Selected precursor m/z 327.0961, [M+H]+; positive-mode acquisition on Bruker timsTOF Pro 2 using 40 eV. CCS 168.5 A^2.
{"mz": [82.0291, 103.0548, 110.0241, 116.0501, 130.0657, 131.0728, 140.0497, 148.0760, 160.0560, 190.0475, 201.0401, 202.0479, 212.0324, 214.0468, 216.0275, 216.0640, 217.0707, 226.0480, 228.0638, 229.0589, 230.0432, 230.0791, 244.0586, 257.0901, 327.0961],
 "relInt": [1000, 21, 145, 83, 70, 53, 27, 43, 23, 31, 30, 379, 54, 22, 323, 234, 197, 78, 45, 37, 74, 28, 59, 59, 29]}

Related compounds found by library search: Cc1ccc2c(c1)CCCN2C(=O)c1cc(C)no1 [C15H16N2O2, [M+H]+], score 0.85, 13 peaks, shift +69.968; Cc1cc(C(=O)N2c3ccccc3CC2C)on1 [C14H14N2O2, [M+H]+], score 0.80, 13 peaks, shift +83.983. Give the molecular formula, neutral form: C15H13F3N2O3. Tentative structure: Cc1cc(C(=O)N2CCCc3cc(OC(F)(F)F)ccc32)on1.
